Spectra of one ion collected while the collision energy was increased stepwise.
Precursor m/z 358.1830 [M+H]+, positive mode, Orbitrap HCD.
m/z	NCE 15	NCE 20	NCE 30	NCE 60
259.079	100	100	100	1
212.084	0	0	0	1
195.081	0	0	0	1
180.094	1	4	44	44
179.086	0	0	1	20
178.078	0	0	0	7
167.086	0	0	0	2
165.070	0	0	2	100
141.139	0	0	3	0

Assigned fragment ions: 259.079 C15H15O2S+, 180.094 C14H12+, 179.086 C14H11+. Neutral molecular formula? C21H27NO2S. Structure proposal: Cc1ccc(C(NC2CCCCC2)c2cccc(S(C)(=O)=O)c2)cc1.
